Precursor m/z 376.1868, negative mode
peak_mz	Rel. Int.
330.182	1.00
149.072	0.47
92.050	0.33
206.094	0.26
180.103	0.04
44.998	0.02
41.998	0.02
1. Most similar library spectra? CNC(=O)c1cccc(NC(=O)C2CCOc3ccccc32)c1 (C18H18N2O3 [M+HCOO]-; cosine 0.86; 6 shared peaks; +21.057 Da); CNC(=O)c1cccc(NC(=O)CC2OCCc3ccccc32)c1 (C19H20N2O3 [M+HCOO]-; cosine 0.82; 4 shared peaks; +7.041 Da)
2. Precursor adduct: [M+HCOO]-
3. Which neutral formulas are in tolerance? C15H29ClF3NO (-1.1 ppm), C16H27F2N3S (-2.3 ppm), C18H25N3O3 (-3.0 ppm); 12 CHNOPSFCl formulas within 5 ppm
4. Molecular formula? C18H25N3O3
5. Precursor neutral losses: CH2O2 (formic acid from the adduct) to 330.182
6. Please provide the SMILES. CNC(=O)c1ccc(NC(=O)CNC(=O)CCC2CCCC2)cc1
7. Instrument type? Orbitrap ID-X
8. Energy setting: merged NCE 15/20/60
